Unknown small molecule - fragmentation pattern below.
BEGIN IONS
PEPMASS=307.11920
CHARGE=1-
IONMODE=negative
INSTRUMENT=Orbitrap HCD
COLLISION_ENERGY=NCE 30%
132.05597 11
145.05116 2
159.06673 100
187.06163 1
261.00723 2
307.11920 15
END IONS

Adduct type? [M-H]-. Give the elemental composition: C17H16N4O2. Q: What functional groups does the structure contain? alcohol; benzene ring; pyridine; pyrimidine. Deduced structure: N(CC(O)c1ccc2c(c1)CCO2)c1ncnc2ncccc12.
